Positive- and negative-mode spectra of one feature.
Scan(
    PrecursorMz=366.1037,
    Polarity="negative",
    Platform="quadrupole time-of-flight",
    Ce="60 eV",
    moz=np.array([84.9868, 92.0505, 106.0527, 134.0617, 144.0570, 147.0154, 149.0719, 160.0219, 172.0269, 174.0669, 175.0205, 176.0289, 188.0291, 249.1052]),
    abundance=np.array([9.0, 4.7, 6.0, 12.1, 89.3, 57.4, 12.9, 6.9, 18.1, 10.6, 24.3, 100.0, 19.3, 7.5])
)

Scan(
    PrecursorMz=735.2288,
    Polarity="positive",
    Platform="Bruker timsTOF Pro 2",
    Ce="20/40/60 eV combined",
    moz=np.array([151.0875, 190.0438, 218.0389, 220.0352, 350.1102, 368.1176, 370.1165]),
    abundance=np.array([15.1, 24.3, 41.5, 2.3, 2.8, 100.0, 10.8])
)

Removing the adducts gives 367.1110 from 366.1037 as [M-H]-, 367.1108 from 735.2288 as [2M+H]+.
{"formula": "C18H17N5O2S", "fragments": "from the [2M+H]+ precursor, 368.1176 C18H18N5O2S+; 218.0389 C10H8N3OS+; 190.0438 C9H8N3S+; 151.0875 C8H11N2O+", "smiles": "CC(=O)Nc1ccc(NC(=O)CSc2nnc(-c3ccccc3)[nH]2)cc1"}
